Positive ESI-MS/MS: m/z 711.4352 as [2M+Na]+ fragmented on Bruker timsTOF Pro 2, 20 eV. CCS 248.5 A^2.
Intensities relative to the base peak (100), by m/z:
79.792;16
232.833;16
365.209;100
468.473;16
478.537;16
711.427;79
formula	C19H28N4O2
